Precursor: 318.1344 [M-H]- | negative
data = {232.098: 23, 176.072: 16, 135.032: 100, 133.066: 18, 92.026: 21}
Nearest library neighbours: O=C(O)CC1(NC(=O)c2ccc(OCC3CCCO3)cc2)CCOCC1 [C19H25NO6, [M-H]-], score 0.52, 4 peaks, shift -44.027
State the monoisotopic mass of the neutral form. 319.1420
Formula: C17H21NO5
Main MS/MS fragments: 232.098 C13H14NO3-, 133.066 C9H9O-, 92.026 C6H4O-
Proposed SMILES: C=CCOc1ccc(C(=O)NC2(CC(=O)O)CCOCC2)cc1
Which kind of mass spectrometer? Bruker timsTOF Pro 2
Which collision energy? 40 eV
CCS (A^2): 188.9
